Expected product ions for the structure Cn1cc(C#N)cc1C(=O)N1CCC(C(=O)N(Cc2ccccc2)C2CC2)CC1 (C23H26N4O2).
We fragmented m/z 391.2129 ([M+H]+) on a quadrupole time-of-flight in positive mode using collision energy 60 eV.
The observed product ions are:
78.0346(0.082) <C5H4N+>|91.0551(0.674) <C7H7+>|105.0455(0.178) <C6H5N2+>|133.0411(1.000) <C7H5N2O+>
CCS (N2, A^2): 193.0
